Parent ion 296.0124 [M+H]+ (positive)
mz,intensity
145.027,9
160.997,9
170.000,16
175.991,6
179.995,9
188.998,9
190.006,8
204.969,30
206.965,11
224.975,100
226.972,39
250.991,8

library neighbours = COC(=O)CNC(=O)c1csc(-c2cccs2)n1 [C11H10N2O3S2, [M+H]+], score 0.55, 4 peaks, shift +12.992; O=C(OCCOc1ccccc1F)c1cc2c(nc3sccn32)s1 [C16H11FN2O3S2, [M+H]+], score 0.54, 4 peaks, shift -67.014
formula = C11H9ClF3NOS
precursor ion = C11H10ClF3NOS+
groups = nitrile, benzene ring, trifluoromethyl, aryl chloride
smiles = N#CCCCS(=O)c1ccc(Cl)c(C(F)(F)F)c1
instrument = Bruker timsTOF Pro 2
collision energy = 20/40/60 eV combined
ccs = 158.8
